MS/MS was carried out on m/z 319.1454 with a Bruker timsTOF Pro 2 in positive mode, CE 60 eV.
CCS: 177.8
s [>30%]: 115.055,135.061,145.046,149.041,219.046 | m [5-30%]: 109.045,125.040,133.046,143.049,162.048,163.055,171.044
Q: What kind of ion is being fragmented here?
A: [M+H]+
Q: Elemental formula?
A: C17H19FN2O3
Q: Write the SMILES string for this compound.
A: NC1CCCN(C(=O)c2ccc(COc3ccc(F)cc3)o2)C1
